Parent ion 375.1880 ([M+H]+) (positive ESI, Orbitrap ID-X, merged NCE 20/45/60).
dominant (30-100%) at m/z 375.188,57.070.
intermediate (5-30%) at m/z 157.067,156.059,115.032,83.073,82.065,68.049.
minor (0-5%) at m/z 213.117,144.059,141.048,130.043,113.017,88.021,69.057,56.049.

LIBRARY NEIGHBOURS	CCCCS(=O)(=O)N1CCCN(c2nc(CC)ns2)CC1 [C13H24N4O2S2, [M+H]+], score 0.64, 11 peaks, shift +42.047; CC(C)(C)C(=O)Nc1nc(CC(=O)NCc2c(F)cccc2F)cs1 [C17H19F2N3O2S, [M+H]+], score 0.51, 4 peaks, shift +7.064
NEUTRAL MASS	374.1810
CANDIDATE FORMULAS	C13H26ClF3N6O (-0.4 ppm), C16H30N4O2S2 (-0.8 ppm), C12H27FN4O8 (-1.5 ppm), C15H26N4O7 (+1.5 ppm), C20H29ClF2O2 (-4.5 ppm); 37 CHNOPSFCl formulas within 5 ppm
FORMULA	C16H30N4O2S2
DIAGNOSTIC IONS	57.070 = butyl cation
SMILES	CCc1nsc(N2CCCN(S(=O)(=O)CCCC(C)(C)C)CC2)n1
